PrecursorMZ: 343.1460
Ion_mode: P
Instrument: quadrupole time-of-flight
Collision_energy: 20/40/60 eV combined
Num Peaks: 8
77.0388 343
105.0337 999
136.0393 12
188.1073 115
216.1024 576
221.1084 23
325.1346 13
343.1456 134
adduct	[M+H]+
neutral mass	342.1380
precursor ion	C19H20FN2O3+
fragments	216.1024 C13H14NO2+; 188.1073 C12H14NO+; 105.0337 C7H5O+; 77.0388 C6H5+
diagnostic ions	105.0337 = benzoyl; 77.0388 = phenyl
formula	C19H19FN2O3
rdbe	11
groups	amide; phenol; benzene ring; piperidine; aryl fluoride
smiles	O=C(Nc1ccc(O)cc1F)C1CCCN(C(=O)c2ccccc2)C1
